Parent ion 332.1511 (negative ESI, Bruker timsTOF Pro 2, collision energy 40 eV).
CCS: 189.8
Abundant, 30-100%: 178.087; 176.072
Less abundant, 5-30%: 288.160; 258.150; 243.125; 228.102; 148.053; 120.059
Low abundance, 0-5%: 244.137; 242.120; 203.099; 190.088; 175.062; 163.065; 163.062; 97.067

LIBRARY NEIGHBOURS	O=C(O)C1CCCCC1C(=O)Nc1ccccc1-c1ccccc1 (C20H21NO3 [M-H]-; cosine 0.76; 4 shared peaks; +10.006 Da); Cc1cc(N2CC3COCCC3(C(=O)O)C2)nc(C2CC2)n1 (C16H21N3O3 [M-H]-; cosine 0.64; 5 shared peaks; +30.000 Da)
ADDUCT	[M-H]-
NEUTRAL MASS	333.1576
CANDIDATE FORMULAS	C15H24FNO6 (-1.2 ppm), C18H23NO5 (+2.3 ppm), C16H28FNOS2 (-3.8 ppm), C12H24N5O4P (+5.4 ppm), C8H22ClF2N9O (-6.0 ppm); 34 CHNOPSFCl formulas within 10 ppm
FORMULA	C18H23NO5
SMILES	COc1c(C)cc(C(=O)N2CC3COCCC3(C(=O)O)C2)cc1C
NAME	(3aS,7aS)-2-(4-methoxy-3,5-dimethylbenzoyl)-octahydropyrano[3,4-c]pyrrole-7a-carboxylic acid
